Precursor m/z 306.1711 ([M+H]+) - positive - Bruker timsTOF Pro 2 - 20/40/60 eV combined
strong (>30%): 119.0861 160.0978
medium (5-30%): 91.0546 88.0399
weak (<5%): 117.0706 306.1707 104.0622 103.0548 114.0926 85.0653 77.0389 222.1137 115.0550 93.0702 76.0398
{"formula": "C17H23NO4", "fragments": "160.0978 C7H14NO3+, 119.0861 C9H11+, 91.0546 C7H7+", "smiles": "Cc1ccc(C)c(CC(=O)N(CC(=O)O)C2CCOCC2)c1"}
